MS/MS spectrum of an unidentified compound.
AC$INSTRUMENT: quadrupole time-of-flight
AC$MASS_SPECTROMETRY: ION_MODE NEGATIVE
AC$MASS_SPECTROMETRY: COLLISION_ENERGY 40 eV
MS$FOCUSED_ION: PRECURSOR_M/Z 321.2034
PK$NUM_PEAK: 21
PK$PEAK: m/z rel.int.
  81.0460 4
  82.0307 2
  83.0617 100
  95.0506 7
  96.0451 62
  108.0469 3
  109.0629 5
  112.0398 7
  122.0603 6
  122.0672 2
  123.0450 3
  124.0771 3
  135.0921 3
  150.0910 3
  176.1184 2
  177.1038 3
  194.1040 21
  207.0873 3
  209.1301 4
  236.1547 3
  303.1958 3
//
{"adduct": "[M-H]-", "formula": "C15H26N6O2", "smiles": "CCCn1nnnc1CN1CCC(C(O)C(=O)NC2CC2)CC1", "name": "N-cyclopropyl-2-hydroxy-2-{1-[(1-propyl-1H-1,2,3,4-tetrazol-5-yl)methyl]piperidin-4-yl}acetamide"}
